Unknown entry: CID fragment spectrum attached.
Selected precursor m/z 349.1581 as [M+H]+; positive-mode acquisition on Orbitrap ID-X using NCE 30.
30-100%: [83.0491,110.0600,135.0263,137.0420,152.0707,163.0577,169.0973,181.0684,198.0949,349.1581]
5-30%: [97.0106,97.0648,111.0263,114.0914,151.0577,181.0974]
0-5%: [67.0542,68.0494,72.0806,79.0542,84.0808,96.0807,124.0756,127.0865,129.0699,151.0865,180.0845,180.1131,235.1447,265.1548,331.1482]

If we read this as [M+H]+, the neutral should be 349.1581 - 1.0073 = 348.1508 Da.
36 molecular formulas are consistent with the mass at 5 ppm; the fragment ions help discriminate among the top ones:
C18H24N2O3S +0.2 ppm, 100%
C15H25FN2O4S -3.1 ppm, 99%
C12H25N6O2PS +3.1 ppm, 99%
Formula C18H24N2O3S matches the most product ion signal (+0.2 ppm, 8 rings plus double bonds).
Assign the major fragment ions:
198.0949 C10H16NOS+, loss of C8H9NO2
181.0684 C10H13OS+, loss of C8H12N2O2
169.0973 C8H13N2O2+, loss of C10H12OS
163.0577 C10H11S+, loss of C8H14N2O3
152.0707 C8H10NO2+, loss of C10H15NOS
137.0420 C8H9S+, loss of C10H16N2O3
135.0263 C8H7S+, loss of C10H18N2O3
110.0600 C6H8NO+, loss of C12H17NO2S
83.0491 C5H7O+, loss of C13H18N2O2S
Fragmentation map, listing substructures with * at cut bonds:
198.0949 *NCC1(c2ccsc2)CCOCC1
181.0684 *CC1(c2ccsc2)CCOCC1
169.0973 *NC(=O)CCc1c(C)noc1C
152.0707 *C(=O)CCc1c(C)noc1C
Note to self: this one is Cc1noc(C)c1CCC(=O)NCC1(c2ccsc2)CCOCC1, C18H24N2O3S.
